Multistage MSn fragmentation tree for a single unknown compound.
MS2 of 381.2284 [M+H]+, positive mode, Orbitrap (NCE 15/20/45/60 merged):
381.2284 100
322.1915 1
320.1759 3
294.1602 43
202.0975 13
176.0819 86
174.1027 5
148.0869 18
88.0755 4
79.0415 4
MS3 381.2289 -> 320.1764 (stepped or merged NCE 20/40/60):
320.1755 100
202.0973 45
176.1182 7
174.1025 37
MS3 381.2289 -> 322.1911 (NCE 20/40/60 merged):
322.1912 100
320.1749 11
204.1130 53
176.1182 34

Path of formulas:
C22H29N4O2+ -(C2H7NO)-> C20H22N3O+
C22H29N4O2+ -(C2H5NO)-> C20H24N3O+
FORMULA	C22H28N4O2
CLASS	Organoheterocyclic compounds > Diazinanes > Piperazines
SMILES	Cc1cccc(C2CC(=O)c3c(C)nc(N4CCN(CCO)CC4)nc3C2)c1
